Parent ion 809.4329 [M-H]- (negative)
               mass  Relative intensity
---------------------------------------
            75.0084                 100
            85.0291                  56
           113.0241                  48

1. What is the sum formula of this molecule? C42H66O15
2. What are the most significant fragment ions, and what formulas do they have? 113.0241 C5H5O3-; 85.0291 C4H5O2-; 75.0084 C2H3O3-
3. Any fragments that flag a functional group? 113.0241 = hexuronic-acid or hexose ring fragment
4. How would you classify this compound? Terpene glycosides
5. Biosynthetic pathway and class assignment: Terpenoids; Triterpenoids; Oleanane triterpenoids
6. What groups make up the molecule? carboxylic acid; ester; alcohol; glycoside
7. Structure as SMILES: CC1(CO)CCC2(C(=O)OC3OC(CO)C(O)C(O)C3O)CCC3(C)C(=CCC4C5(C)CCC(OC6OC(C(=O)O)C(O)C(O)C6O)C(C)(C)C5CCC43C)C2C1
8. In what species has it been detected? Tetraena decumbens
9. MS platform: Orbitrap ID-X
10. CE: NCE 20/45/60 merged
